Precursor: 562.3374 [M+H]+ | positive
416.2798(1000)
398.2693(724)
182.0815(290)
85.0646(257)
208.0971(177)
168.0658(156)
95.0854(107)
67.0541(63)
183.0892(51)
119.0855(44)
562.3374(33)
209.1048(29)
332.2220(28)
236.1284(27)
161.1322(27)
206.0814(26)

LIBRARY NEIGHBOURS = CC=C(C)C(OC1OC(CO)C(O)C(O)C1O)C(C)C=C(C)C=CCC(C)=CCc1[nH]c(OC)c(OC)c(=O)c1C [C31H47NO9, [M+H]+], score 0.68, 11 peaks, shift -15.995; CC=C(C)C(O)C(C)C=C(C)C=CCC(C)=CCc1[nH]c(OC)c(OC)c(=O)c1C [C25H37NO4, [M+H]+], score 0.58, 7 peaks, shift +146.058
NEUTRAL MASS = 561.3302
CANDIDATE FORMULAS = C31H47NO8 (-0.1 ppm), C30H45F2N5OS (-2.1 ppm), C24H45ClFN9O3 (-3.0 ppm); 91 CHNOPSFCl formulas within 5 ppm
FORMULA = C31H47NO8
CLASS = Lipids and lipid-like molecules > Prenol lipids > Sesquiterpenoids
SMILES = CC=C(C)C(O)C(C)C=C(C)C=CCC(C)=CCc1nc(OC)c(OC)c(OC2OC(C)C(O)C(O)C2O)c1C
NAME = 3'-Deoxytalopiericidin A1
INSTRUMENT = Orbitrap ID-X
COLLISION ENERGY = NCE 15/20/60 merged
